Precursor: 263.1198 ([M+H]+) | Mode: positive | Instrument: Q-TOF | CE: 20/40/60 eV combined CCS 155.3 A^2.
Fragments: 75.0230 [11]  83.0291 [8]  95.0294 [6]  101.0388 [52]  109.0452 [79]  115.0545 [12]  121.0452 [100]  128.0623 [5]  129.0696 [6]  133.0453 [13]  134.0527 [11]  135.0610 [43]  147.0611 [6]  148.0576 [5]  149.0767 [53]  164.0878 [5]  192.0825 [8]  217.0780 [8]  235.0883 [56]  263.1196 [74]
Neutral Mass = 262.1118
Precursor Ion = C14H16FN2O2+
Fragments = 235.0883 C12H12FN2O2+; 149.0767 C10H10F+; 121.0452 C8H6F+; 109.0452 C7H6F+; 101.0388 C8H5+
Neutral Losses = C2H4 (ethylene) to 235.0883
Formula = C14H15FN2O2
Rdbe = 8
Groups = alcohol; benzene ring; aryl fluoride
Smiles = OCCc1noc(C2(c3cccc(F)c3)CCC2)n1
